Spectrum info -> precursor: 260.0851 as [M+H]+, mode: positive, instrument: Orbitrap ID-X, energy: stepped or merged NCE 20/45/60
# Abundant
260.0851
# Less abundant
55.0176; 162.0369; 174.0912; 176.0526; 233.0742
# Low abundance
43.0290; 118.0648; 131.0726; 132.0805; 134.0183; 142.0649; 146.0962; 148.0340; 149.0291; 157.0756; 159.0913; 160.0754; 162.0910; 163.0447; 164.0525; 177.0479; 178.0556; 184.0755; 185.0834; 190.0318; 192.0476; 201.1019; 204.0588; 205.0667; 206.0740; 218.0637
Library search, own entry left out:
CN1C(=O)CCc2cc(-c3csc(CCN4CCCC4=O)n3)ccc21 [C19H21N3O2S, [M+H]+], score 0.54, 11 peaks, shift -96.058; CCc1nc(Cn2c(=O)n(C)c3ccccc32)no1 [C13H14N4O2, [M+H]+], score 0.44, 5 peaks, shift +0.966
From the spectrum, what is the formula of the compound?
C13H13N3OS
Suggested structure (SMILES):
CN1C(=O)CCc2cc(-c3csc(N)n3)ccc21
